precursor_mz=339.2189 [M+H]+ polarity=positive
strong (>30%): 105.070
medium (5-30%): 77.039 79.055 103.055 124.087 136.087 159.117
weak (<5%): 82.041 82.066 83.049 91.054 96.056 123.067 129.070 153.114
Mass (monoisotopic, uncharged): 338.2107. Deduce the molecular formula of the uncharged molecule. C20H26N4O. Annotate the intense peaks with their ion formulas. 136.087 C7H10N3+, 124.087 C6H10N3+, 105.070 C8H9+. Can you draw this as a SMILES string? Cc1cccc(C2(C(=O)NCc3nnc4n3CCCC4)CCCC2)c1. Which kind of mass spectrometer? Bruker timsTOF Pro 2. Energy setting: 60 eV. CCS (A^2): 184.6.
